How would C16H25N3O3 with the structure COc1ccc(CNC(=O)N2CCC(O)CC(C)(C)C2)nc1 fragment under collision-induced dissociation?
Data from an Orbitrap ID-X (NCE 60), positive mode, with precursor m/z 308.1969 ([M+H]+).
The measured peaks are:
strong (>30%): 122.060 [C7H8NO+]
medium (5-30%): 67.054 [C5H7+] 126.128 [C8H16N+]
weak (<5%): 44.050 [C2H6N+] 55.018 [C3H3O+] 55.054 [C4H7+] 78.034 [C5H4N+] 84.081 [C5H10N+] 96.045 [C5H6NO+] 106.029 [C6H4NO+] 109.101 [C8H13+] 144.139 [C8H18NO+]
